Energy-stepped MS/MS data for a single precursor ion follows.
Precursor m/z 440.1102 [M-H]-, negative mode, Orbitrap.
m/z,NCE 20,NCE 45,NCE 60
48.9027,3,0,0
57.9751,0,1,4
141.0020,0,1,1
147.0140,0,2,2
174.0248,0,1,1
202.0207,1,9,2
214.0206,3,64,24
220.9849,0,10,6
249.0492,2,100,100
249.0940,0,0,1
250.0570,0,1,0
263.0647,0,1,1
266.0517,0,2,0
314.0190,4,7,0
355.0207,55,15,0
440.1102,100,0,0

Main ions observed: 355.0207 C17H11N2O3S2-; 214.0206 C11H6N2OS-
Formula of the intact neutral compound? C22H23N3O3S2
Molecular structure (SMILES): O=C(CSc1nc(-c2ccccc2)[nH]c1S(=O)(=O)c1ccccc1)N1CCCCC1
